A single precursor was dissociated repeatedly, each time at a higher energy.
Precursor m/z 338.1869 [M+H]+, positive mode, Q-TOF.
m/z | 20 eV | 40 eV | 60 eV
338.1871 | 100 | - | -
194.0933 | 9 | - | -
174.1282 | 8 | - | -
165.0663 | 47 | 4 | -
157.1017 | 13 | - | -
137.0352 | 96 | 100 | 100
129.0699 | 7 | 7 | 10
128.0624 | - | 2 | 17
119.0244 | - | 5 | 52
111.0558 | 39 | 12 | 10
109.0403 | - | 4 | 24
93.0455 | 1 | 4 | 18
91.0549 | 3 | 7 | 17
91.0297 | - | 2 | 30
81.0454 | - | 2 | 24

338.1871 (C20H24N3O2+) is most intense at low collision energy but is overtaken by 137.0352 (C6H5N2O2+) at high collision energy.
Key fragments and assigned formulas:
165.0663 C8H9N2O2+; 157.1017 C12H13+; 137.0352 C6H5N2O2+; 128.0624 C10H8+; 119.0244 C6H3N2O+; 111.0558 C5H7N2O+; 109.0403 C5H5N2O+; 93.0455 C5H5N2+
Suggest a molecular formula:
C20H23N3O2
Structure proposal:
CCOc1ncccc1NC(=O)N1CC2(CCC2)C1c1ccccc1
Exam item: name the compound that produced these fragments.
N-(2-ethoxypyridin-3-yl)-1-phenyl-2-azaspiro[3.3]heptane-2-carboxamide
